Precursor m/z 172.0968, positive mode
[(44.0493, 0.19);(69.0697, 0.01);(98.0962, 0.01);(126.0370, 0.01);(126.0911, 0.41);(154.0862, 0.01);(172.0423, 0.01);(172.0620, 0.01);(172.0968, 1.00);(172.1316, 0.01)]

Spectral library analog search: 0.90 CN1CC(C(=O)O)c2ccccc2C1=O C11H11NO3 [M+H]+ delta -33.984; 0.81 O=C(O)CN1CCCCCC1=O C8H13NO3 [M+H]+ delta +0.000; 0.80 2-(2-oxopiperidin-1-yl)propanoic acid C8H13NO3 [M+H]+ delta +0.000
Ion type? [M+H]+
Candidate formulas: C8H13NO3 (-0.1 ppm)
Which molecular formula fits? C8H13NO3
Can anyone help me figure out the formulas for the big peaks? 126.0911 C7H12NO+; 44.0493 C2H6N+
Groups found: carboxylic acid; lactam
Annotated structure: CN1CC(C)(C(=O)O)CCC1=O
Instrument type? Orbitrap ID-X
Collision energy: 20% (normalized)
